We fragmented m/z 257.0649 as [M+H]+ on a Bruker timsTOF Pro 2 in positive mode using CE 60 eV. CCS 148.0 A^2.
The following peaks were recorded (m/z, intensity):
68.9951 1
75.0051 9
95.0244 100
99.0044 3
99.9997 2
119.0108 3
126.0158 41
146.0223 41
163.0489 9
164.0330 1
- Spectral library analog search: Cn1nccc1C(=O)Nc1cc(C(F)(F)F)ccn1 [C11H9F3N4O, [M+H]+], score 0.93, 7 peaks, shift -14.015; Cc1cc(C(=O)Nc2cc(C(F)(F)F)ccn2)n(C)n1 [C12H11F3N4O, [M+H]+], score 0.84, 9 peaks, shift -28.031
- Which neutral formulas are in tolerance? C10H7F3N4O (+1.7 ppm), C10H15F3S2 (+3.5 ppm), C8H12N6S2 (+4.4 ppm); 26 CHNOPSFCl formulas within 10 ppm
- What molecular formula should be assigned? C10H7F3N4O
- Which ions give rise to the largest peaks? 163.0489 C6H6F3N2+, 146.0223 C6H3F3N+, 95.0244 C4H3N2O+
- Structure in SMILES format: O=C(Nc1cc(C(F)(F)F)ccn1)c1cc[nH]n1
